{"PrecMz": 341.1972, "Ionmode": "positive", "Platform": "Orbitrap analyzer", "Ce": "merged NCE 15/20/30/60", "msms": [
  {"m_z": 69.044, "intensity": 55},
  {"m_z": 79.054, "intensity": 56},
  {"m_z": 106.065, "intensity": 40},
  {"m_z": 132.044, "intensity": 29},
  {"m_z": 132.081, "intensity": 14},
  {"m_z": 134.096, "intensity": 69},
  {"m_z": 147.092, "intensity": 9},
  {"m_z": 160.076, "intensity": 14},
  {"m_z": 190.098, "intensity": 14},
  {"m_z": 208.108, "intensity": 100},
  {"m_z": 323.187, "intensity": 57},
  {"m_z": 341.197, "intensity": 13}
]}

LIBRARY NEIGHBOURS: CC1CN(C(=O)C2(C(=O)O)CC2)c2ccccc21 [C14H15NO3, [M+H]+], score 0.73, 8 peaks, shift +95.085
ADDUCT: [M+H]+
NEUTRAL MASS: 340.1899
FORMULA: C19H24N4O2
FRAGMENTS: 323.187 C19H23N4O+; 208.108 C10H14N3O2+; 190.098 C10H12N3O+; 134.096 C9H12N+; 132.044 C8H6NO+; 106.065 C7H8N+; 79.054 C6H7+; 69.044 C3H5N2+
SMILES: O=C(NC1CC(Cn2cccn2)CC1O)N1CCCc2ccccc21
